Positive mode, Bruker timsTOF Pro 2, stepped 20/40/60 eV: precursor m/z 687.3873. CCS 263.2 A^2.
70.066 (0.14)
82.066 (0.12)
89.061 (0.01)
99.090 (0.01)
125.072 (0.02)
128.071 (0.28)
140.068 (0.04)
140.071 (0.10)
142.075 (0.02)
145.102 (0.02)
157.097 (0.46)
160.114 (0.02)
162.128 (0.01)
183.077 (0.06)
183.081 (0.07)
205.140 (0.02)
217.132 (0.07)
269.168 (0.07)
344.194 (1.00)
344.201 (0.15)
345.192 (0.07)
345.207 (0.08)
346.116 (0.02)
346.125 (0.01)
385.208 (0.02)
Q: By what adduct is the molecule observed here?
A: [2M+H]+
Q: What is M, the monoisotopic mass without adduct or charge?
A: 343.1896
Q: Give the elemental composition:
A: C19H25N3O3
Q: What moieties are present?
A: lactam, urea, benzene ring, piperidine
Q: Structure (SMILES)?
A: O=C1COC2(CCN(C(=O)NCC3CC(c4ccccc4)C3)CC2)N1
